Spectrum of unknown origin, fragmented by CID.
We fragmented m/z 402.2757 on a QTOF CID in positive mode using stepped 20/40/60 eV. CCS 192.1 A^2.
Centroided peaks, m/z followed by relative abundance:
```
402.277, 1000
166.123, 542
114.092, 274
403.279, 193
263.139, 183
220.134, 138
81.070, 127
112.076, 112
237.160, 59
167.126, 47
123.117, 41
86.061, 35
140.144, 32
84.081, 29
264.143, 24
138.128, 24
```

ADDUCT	[M+H]+
PRECURSOR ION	C23H36N3O3+
FORMULA	C23H35N3O3
GROUPS	tertiary amine, urea, benzene ring, morpholine, pyrrolidine
SMILES	O=C(NCc1cccc(OCCN2CCOCC2)c1)N1CCCC12CCCCC2
